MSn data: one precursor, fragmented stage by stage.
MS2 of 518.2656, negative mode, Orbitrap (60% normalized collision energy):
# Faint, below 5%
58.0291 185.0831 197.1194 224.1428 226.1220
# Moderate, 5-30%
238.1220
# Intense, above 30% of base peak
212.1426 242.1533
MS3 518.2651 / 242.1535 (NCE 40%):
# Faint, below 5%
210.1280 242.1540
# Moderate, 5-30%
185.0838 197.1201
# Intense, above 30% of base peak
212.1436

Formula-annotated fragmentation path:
C30H36N3O5-, minus C14H16N2O4 gives C16H20NO-
{"adduct": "[M+HCOO]-", "formula": "C29H35N3O3", "smiles": "CCc1cccc2c3c([nH]c12)C(CC)(CC(=O)NCC1CC(=O)N(Cc2ccccc2)C1)OCC3"}
